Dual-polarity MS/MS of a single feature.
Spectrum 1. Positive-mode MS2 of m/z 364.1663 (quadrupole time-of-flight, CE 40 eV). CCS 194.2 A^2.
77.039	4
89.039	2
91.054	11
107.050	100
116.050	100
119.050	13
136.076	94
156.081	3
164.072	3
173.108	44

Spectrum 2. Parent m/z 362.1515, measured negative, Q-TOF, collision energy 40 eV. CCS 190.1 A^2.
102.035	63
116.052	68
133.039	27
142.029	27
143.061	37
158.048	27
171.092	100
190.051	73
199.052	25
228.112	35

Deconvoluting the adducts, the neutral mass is 363.1590 from 364.1663 as [M+H]+; 363.1588 from 362.1515 as [M-H]-.
formula: C21H21N3O3
fragments: from the [M+H]+ precursor, 173.108 C11H13N2+, 136.076 C8H10NO+, 119.050 C8H7O+, 116.050 C8H6N+, 107.050 C7H7O+
smiles: N(CC(=O)N(Cc1ccc(C#N)cc1)C1CC1)C(=O)Cc1ccc(O)cc1
name: N-[(4-cyanophenyl)methyl]-N-cyclopropyl-2-[2-(4-hydroxyphenyl)acetamido]acetamide
